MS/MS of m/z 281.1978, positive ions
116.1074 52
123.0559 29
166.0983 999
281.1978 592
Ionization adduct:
[M+H]+
Formula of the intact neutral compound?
C14H24N4O2
Which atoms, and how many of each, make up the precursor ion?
C14H25N4O2+
Annotated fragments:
166.0983 C8H12N3O+; 116.1074 C6H14NO+
Putative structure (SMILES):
CC1CN(CCNC(=O)c2cc(C)nn2C)CC(C)O1
MS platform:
Bruker timsTOF Pro 2
Collision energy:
20 eV
Collision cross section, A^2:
170.8
